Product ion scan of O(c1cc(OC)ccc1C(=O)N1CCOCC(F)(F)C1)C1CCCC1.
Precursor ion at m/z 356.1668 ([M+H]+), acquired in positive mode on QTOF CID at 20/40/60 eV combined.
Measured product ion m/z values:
TALL, > 30 %:
151.0395 [C8H7O3+]
MEDIUM, 5–30 %:
95.0497 [C6H7O+]	219.1019 [C13H15O3+]	288.1047 [C13H16F2NO4+]
SHORT, ≤ 5 %:
108.0211
Collision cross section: 259.2
